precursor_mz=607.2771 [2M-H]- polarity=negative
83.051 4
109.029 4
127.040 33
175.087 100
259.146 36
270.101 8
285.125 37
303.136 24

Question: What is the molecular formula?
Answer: C16H20N2O4
Question: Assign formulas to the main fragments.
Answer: 285.125 C16H17N2O3-, 259.146 C15H19N2O2-, 175.087 C10H11N2O-
Question: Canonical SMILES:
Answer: CC(C)(CC(=O)Nc1cccc(N2CCCC2=O)c1)C(=O)O
Question: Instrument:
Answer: Bruker timsTOF Pro 2
Question: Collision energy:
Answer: 60 eV
Question: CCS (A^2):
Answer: 231.5
